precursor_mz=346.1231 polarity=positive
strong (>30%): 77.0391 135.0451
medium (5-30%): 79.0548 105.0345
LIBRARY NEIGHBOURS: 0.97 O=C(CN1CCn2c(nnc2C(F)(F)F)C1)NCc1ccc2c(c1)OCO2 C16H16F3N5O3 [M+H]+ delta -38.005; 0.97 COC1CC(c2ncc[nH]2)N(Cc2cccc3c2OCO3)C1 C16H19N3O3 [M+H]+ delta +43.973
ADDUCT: [M+H]+
CANDIDATE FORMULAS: C10H19N9OS2 (+1.2 ppm), C11H18F3N3O6 (+3.1 ppm), C17H19N3O3S (+3.2 ppm), C11H19ClF3N5O2 (-6.1 ppm), C18H20NO4P (+8.2 ppm); 70 CHNOPSFCl formulas within 10 ppm
FORMULA: C17H19N3O3S
PRECURSOR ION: C17H20N3O3S+
FRAGMENTS: 135.0451 C8H7O2+; 105.0345 C7H5O+; 77.0391 C6H5+
DIAGNOSTIC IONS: 135.0451 = methylenedioxybenzyl or methoxybenzoyl; 77.0391 = phenyl
RDBE: 10
SMILES: Cc1nc(C(=O)N2CCN(Cc3ccc4c(c3)OCO4)CC2)cs1
NAME: 1-[(1,3-dioxaindan-5-yl)methyl]-4-(2-methyl-1,3-thiazole-4-carbonyl)piperazine
INSTRUMENT: Bruker timsTOF Pro 2
COLLISION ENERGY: 60 eV
CCS: 186.1
